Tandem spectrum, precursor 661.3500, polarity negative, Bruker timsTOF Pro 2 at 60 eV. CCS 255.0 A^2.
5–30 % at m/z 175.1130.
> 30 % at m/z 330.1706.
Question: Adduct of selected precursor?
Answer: [2M-H]-
Question: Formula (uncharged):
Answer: C19H25NO4
Question: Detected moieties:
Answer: carboxylic acid, amide, benzene ring, piperidine
Question: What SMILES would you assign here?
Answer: Cc1ccc(C2(C(=O)N3CCC(C(=O)O)CC3)CCOCC2)cc1
